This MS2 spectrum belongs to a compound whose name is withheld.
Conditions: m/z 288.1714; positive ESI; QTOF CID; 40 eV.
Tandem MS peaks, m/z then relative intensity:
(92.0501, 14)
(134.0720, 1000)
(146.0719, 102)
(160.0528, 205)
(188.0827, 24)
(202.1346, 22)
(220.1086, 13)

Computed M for [M+H]+: 288.1714 - 1.0073 = 287.1641
Even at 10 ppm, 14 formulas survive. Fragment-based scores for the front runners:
C13H22FN3O3 -1.4 ppm, 99%
C16H21N3O2 +2.6 ppm, 100%
C14H26NO3P -3.2 ppm, 100%
Tie-break: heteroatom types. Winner C16H21N3O2 (+2.6 ppm, RDBE 8); runner-up C14H26NO3P needs more element kinds.
What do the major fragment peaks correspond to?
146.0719 C8H8N3+, loss of C8H14O2
134.0720 C7H8N3+, loss of C9H14O2
Fragment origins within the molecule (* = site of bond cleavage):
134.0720 *Nc1nc2ccccc2n1*
Identification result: N-(1-cyclopentyl-1H-1,3-benzodiazol-2-yl)-3-methoxypropanamide (C16H21N3O2) with SMILES O=C(CCOC)Nc1nc2ccccc2n1C1CCCC1.
